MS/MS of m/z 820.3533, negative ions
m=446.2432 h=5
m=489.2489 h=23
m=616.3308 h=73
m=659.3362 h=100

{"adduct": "[M+HCOO]-", "formula": "C40H53N7O5S2", "rdbe": "18", "groups": "amide, tertiary amine, urea, carbamate, benzene ring, morpholine, thiazole", "smiles": "CC(C)c1nc(CN(C)C(=O)NC(CCN2CCOCC2)C(=O)NC(CCC(Cc2ccccc2)NC(=O)OCc2cncs2)Cc2ccccc2)cs1", "name": "Cobicistat", "instrument": "Orbitrap ID-X", "collision_energy": "20% (normalized)"}
